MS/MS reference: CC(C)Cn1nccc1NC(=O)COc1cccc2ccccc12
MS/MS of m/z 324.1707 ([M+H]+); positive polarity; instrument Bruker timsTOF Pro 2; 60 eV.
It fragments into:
strong (>30%): 83.048 96.056 127.055
medium (5-30%): 69.045 110.035 115.055 116.062 128.062 129.070 144.058 154.066 157.065
weak (<5%): 124.052 124.088 155.050 182.061
